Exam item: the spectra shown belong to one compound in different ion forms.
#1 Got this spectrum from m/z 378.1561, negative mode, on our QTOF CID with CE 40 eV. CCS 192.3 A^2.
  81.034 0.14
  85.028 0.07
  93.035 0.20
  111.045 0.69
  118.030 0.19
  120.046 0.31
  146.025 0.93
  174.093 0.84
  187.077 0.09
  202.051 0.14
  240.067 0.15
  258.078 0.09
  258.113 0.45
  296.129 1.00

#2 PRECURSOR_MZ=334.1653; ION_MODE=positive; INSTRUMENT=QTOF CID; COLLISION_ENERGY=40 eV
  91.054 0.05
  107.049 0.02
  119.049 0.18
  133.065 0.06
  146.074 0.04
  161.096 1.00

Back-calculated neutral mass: 333.1579 from 378.1561 as [M+HCOO]-, 333.1580 from 334.1653 as [M+H]+.
{"formula": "C18H23NO5", "fragments": "from the [M+HCOO]- precursor, 296.129 C18H18NO3-, 258.113 C15H16NO3-, 174.093 C11H12NO-, 146.025 C8H4NO2-, 111.045 C6H7O2-", "smiles": "C1(NC(=O)C2=CC(O)C(O)C(O)C2)CC(C)(C)Oc2ccccc21", "name": "(3R,4S,5R)-N-(2,2-dimethyl-3,4-dihydro-2H-1-benzopyran-4-yl)-3,4,5-trihydroxycyclohex-1-ene-1-carboxamide"}
